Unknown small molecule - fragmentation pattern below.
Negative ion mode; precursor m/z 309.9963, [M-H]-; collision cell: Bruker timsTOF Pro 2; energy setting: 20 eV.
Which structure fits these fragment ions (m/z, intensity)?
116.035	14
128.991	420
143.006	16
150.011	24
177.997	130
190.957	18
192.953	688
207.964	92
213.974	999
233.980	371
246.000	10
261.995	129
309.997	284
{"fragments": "213.974 C8H5ClNO2S-; 192.953 C6H3ClFO2S-; 128.991 C6H3ClF-", "formula": "C10H11ClFNO5S", "rdbe": "5", "groups": "carboxylic acid; methoxy; sulfonamide; benzene ring; aryl fluoride; aryl chloride", "smiles": "O=S(=O)(NC(COC)C(=O)O)c1cccc(Cl)c1F", "name": "2-(3-chloro-2-fluorobenzenesulfonamido)-3-methoxypropanoic acid"}
